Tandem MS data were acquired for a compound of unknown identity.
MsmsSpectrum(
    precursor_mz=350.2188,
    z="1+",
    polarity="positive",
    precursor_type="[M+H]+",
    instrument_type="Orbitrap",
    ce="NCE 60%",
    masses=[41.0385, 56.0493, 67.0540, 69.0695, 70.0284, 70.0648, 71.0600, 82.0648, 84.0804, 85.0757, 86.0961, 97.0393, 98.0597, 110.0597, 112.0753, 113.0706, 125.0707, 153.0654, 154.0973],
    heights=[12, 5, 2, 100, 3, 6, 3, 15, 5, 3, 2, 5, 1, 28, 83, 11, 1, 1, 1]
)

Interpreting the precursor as [M+H]+ gives M = 350.2188 - 1.0073, i.e. 349.2115 Da.
Even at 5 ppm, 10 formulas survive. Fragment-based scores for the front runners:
C17H27N5O3 +0.4 ppm, 100%
C12H28ClN9O +2.8 ppm, 100%
C14H28FN5O4 -2.9 ppm, 99%
C11H28N9O2P +3.3 ppm, 100%
C15H32N3O4P -4.4 ppm, 99%
Parsimony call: C17H27N5O3 (+0.4 ppm, RDBE 7) beats C12H28ClN9O, which covers the fragments equally but needs more heteroatom kinds.
Interpretation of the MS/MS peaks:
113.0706 C5H9N2O+, loss of C12H19N3O2
112.0753 C6H10NO+, loss of C11H18N4O2
110.0597 C6H8NO+, loss of C11H20N4O2
82.0648 C5H8N+, loss of C12H20N4O3
70.0648 C4H8N+, loss of C13H20N4O3
69.0695 C5H9+, loss of C12H19N5O3
41.0385 C3H5+, loss of C14H23N5O3
Observed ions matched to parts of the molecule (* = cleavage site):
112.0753 *C(=O)N1CCCCC1
110.0597 *Cc1cnc(CC)o1
82.0648 *N1CCCCC1
69.0695 *CCCCC*
We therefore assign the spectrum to CCc1ncc(CNC(=O)N2CCN(C(=O)N3CCCCC3)CC2)o1, a compound of formula C17H27N5O3.
